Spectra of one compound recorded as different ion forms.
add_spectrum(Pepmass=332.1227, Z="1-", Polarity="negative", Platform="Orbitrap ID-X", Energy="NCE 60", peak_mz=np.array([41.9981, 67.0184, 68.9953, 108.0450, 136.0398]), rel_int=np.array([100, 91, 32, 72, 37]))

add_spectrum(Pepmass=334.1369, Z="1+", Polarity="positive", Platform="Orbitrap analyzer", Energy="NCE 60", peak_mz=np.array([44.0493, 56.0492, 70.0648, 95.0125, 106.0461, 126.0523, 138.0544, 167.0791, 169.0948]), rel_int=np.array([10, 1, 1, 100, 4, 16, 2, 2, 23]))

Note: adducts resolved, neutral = 333.1300 from 332.1227 as [M-H]-, 333.1296 from 334.1369 as [M+H]+.
{"formula": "C14H18F3N3O3", "fragments": "from the [M+H]+ precursor, 169.0948 C6H12F3N2+, 126.0523 C4H7F3N+, 106.0461 C4H6F2N+, 95.0125 C5H3O2+, 44.0493 C2H6N+", "smiles": "FC(F)(F)CN1CCN(C(=O)C(C)NC(=O)c2ccoc2)CC1"}
